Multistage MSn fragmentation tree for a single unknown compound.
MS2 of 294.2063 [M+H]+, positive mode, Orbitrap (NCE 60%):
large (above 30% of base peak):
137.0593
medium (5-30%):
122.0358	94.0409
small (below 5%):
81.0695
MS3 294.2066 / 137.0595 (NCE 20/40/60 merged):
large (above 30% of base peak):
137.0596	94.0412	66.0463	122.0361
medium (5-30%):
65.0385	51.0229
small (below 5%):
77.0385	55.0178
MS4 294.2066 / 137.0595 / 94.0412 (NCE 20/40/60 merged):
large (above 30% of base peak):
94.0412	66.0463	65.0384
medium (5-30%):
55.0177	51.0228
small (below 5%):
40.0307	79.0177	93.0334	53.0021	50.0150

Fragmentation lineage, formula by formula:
C17H28NO3+, minus C9H19NO gives C8H9O2+, minus C2H3O gives C6H6O+
Which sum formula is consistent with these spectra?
C17H27NO3
Chemical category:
Phenols
Best-matching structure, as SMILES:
COc1cc(CNC(=O)CCCCCC(C)C)ccc1O
Compound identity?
Nordihydrocapsaicin
source_family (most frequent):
Solanaceae
